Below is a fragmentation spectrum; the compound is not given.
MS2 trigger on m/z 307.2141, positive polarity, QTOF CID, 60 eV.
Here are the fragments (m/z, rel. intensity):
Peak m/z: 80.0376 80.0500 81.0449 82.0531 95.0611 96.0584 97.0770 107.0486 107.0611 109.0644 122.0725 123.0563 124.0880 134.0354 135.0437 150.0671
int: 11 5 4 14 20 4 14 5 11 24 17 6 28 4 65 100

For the [M+H]+ case the neutral comes to 307.2141 - 1.0073 = 306.2068 Da.
Considering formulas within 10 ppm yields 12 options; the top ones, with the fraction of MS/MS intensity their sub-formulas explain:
C13H27FN4O3 +0.3 ppm, 68%
C9H26N10S +1.8 ppm, 90%
C16H26N4O2 +4.1 ppm, 100%
Best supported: C16H26N4O2, mass error +4.1 ppm, RDBE 6.
The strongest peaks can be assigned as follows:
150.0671 C7H8N3O+, loss of C9H19NO
124.0880 C6H10N3+, loss of C10H17NO2
122.0725 C6H8N3+, loss of C10H19NO2
109.0644 C7H9O+, loss of C9H18N4O
107.0611 C6H7N2+, loss of C10H20N2O2
97.0770 C5H9N2+, loss of C11H18N2O2
95.0611 C5H7N2+, loss of C11H20N2O2
82.0531 C4H6N2+, loss of C12H21N2O2
80.0376 C4H4N2+, loss of C12H23N2O2
The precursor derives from 1-(2-ethylpyrimidin-5-yl)-3-[(2,2,5,5-tetramethyloxolan-3-yl)methyl]urea (C16H26N4O2), SMILES n1cc(NC(=O)NCC2CC(C)(C)OC2(C)C)cnc1CC.
